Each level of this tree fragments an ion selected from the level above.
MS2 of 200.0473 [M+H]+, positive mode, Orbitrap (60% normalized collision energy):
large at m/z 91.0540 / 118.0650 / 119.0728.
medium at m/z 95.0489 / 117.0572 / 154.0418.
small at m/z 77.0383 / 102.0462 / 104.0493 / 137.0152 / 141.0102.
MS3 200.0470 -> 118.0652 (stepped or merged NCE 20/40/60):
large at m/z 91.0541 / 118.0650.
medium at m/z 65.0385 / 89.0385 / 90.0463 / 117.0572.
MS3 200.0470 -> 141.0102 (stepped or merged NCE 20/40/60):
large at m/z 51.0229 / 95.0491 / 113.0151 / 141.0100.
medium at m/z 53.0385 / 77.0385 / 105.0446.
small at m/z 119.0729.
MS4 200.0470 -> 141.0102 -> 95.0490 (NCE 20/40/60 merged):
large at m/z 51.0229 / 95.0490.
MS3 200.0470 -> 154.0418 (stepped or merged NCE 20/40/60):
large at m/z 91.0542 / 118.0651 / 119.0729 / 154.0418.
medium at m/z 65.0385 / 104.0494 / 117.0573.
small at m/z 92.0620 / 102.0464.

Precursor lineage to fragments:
C9H11ClNO2+ -(CH3ClO2)-> C8H8N+
C9H11ClNO2+ -(C2H5NO)-> C7H6ClO+
C9H11ClNO2+ -(CH2O2)-> C8H9ClN+
{"formula": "C9H10ClNO2", "smiles": "NC(Cc1ccccc1Cl)C(=O)O"}
